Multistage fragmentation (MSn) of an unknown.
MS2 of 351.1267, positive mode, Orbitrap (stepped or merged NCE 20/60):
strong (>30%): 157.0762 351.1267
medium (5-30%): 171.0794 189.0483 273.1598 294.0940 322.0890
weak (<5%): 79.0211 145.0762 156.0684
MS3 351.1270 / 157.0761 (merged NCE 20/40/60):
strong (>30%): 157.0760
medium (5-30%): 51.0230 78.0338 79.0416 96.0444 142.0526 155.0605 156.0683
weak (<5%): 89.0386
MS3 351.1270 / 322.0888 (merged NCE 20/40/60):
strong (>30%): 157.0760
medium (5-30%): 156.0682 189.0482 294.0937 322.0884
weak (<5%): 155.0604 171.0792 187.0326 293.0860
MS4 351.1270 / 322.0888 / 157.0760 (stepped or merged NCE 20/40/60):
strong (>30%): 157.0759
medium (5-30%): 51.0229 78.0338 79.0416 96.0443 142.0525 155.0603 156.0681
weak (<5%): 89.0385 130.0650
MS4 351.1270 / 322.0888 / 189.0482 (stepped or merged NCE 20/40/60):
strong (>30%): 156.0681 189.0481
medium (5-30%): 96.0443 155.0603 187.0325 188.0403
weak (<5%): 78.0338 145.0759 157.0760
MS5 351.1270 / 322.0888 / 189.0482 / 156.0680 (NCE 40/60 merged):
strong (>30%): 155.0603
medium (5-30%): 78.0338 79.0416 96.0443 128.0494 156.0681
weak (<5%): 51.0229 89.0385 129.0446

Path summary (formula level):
C19H19N4OS+, minus C2H5 gives C17H14N4OS+, minus C7H5N2O gives C10H9N2S+, minus HS gives C10H8N2+
Question: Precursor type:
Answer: [M+H]+
Question: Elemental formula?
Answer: C19H18N4OS
Question: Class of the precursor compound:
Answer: Organoheterocyclic compounds > Imidazopyridines
Question: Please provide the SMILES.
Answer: c1(Nc2ccc(OCC)cc2)nc(-c2c(C)nc3ccccn23)cs1
